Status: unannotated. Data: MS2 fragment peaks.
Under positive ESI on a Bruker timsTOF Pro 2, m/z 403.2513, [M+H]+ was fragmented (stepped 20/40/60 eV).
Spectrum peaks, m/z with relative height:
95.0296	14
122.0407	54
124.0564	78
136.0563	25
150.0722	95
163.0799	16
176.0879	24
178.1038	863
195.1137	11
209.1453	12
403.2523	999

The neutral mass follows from [M+H]+ as 403.2513 - 1.0073 = 402.2440 Da.
At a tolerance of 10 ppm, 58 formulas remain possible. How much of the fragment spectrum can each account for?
C15H31FN10S +0.6 ppm, 98%
C22H31FN4O2 +2.3 ppm, 99%
C15H28F2N10O +6.1 ppm, 99%
C17H29F3N8 -6.7 ppm, 99%
In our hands C22H31FN4O2 and C17H29F3N8 covered the product ions equally; we went with C22H31FN4O2 (+2.3 ppm, RDBE 9).
Going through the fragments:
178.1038 C11H13FN+, loss of C11H19N3O2
150.0722 C9H9FN+, loss of C13H23N3O2
124.0564 C7H7FN+, loss of C15H25N3O2
122.0407 C7H5FN+, loss of C15H27N3O2
Putative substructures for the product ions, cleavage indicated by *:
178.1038 *C1CCN(c2cccc(F)c2)CC1
Final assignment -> 4-(3-tert-butyl-1,2,4-oxadiazol-5-yl)-N-[1-(3-fluorophenyl)piperidin-4-yl]-N-methylbutanamide, C22H31FN4O2, CN(C(=O)CCCc1nc(C(C)(C)C)no1)C1CCN(c2cccc(F)c2)CC1
